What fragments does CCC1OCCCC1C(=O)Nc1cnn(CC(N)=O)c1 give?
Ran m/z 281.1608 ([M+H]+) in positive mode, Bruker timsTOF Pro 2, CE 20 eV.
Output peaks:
| m/z | rel. int. | ion |
|---|---|---|
| 71.050 | 120 | C4H7O+ |
| 95.086 | 85 | C7H11+ |
| 96.056 | 50 | C4H6N3+ |
| 113.096 | 532 | C7H13O+ |
| 139.062 | 22 | C5H7N4O+ |
| 141.077 | 999 | C5H9N4O+ |
| 141.092 | 170 | C8H13O2+ |
| 167.057 | 53 | C6H7N4O2+ |
| 181.108 | 24 | C8H13N4O+ |
| 218.129 | 37 | C12H16N3O+ |
| 236.140 | 52 | C12H18N3O2+ |
| 263.151 | 216 | C13H19N4O2+ |
| 281.161 | 451 | C13H21N4O3+ |
